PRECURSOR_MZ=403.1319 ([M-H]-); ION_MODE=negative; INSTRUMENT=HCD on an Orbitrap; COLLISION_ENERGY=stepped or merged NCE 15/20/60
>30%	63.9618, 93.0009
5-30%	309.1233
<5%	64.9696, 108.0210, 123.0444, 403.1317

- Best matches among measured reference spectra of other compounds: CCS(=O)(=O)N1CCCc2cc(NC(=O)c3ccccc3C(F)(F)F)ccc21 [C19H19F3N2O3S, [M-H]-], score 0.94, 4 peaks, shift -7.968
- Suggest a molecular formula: C20H24N2O5S
- Give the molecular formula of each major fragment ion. 309.1233 C18H17N2O3-, 93.0009 C2H5O2S-, 63.9618 O2S-
- In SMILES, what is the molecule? CCS(=O)(=O)N1CCCc2cc(NC(=O)COc3ccccc3OC)ccc21
